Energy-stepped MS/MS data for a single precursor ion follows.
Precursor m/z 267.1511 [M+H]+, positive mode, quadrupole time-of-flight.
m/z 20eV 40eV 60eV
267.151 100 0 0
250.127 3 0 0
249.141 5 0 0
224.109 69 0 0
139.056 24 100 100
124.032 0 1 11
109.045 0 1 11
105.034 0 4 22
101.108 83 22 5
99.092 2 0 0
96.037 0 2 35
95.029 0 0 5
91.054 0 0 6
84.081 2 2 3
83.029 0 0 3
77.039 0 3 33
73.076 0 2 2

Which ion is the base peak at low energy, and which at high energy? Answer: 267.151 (C14H20FN2O2+) and 139.056 (C8H8FO+), respectively.
Fragments: 224.109 C12H15FNO2+; 139.056 C8H8FO+; 124.032 C7H5FO+; 109.045 C7H6F+; 105.034 C7H5O+; 101.108 C5H13N2+; 96.037 C6H5F+; 77.039 C6H5+
Formula: C14H19FN2O2
Smiles: COc1ccc(CC(=O)N2CCCNCC2)cc1F
Name: 1-(1,4-diazepan-1-yl)-2-(3-fluoro-4-methoxyphenyl)ethan-1-one
